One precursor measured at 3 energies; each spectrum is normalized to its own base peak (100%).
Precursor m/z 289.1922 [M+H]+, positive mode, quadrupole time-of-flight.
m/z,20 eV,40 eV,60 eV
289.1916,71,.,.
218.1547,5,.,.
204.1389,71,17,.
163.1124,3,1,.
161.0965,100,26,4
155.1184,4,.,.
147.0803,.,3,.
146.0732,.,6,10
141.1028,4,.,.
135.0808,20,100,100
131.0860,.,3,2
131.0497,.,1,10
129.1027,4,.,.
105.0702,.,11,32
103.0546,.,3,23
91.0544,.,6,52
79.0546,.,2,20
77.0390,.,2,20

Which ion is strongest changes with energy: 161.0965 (C11H13O+) at the low end, 135.0808 (C9H11O+) at the high end.
- Fragment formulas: 204.1389 C13H18NO+; 161.0965 C11H13O+; 135.0808 C9H11O+; 105.0702 C8H9+; 103.0546 C8H7+; 91.0544 C7H7+; 79.0546 C6H7+; 77.0390 C6H5+
- What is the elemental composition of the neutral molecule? C17H24N2O2
- Give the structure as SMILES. C1Cc2cc(OC)ccc2CN(C(C)C(=O)NCC=C)C1
- Putative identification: 2-(7-methoxy-2,3,4,5-tetrahydro-1H-2-benzazepin-2-yl)-N-(prop-2-en-1-yl)propanamide
